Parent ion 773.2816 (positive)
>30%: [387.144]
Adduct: [2M+H]+
Formula: C17H18F4N4O2
Precursor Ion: C34H37F8N8O4+
Instrument: Bruker timsTOF Pro 2
Collision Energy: 20 eV
Ccs: 265.8
